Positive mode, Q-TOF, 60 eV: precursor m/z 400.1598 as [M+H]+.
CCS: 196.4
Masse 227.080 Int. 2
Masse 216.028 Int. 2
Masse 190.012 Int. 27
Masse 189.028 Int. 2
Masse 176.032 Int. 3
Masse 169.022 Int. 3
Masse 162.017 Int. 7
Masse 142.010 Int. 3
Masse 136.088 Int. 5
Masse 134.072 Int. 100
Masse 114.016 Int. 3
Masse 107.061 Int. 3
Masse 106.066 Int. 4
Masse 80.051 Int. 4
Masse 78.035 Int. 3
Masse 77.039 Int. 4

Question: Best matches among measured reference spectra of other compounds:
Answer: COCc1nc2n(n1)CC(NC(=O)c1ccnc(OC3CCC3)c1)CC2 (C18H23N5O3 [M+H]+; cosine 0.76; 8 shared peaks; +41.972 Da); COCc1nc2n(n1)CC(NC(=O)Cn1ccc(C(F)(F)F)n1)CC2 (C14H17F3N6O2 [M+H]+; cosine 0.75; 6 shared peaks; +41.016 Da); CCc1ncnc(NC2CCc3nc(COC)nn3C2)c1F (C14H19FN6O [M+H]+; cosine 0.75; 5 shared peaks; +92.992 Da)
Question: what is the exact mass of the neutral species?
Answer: 399.1518
Question: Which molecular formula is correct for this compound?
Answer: C17H20F3N5O3
Question: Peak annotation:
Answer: 190.012 C7H3F3NO2+; 162.017 C6H3F3NO+; 106.066 C7H8N+
Question: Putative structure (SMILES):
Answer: CCOc1nc(C(F)(F)F)ccc1C(=O)NC1CCc2nc(COC)nn2C1
